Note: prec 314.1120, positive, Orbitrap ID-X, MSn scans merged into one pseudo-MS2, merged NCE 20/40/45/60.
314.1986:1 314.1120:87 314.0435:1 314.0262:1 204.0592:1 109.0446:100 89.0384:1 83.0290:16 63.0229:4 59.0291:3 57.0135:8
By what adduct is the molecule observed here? [M+H]+
Neutral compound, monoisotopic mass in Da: 313.1049
What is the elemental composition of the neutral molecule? C17H16FN3S
Best-matching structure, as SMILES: Fc1ccc(CNc2ncnc3sc4c(c23)CCCC4)cc1
